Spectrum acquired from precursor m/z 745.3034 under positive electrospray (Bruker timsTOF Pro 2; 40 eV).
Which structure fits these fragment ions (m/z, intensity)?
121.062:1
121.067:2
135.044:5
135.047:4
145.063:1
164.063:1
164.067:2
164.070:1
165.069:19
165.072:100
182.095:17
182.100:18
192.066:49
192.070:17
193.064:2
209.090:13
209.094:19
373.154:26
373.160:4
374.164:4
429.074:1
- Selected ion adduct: [2M+H]+
- So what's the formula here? C20H21FN2O4
- Best-matching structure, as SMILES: COc1cccc(C(=O)NCC(=O)NC2CCCOc3c(F)cccc32)c1
- Can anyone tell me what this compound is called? N-(9-fluoro-2,3,4,5-tetrahydro-1-benzoxepin-5-yl)-2-[(3-methoxyphenyl)formamido]acetamide
